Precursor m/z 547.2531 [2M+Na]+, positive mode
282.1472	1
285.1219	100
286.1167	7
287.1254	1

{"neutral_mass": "262.1317", "formula": "C14H18N2O3", "fragments": "285.1219 C14H18N2NaO3+", "instrument": "Bruker timsTOF Pro 2", "collision_energy": "40 eV", "ccs": "227.0"}
